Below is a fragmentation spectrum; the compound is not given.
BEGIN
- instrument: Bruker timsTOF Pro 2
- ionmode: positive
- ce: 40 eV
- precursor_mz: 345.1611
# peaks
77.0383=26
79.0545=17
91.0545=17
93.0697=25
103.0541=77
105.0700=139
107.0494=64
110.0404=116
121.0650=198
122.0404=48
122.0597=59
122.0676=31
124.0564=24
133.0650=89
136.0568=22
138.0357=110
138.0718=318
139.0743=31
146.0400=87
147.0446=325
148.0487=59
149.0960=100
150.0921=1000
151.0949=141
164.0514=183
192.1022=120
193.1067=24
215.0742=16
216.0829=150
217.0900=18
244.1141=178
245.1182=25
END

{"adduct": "[M+H]+", "formula": "C19H21FN2O3", "groups": "amide, benzene ring, aryl fluoride", "smiles": "CCOc1ccccc1C(CC(=O)Nc1ccccc1F)NC(C)=O"}
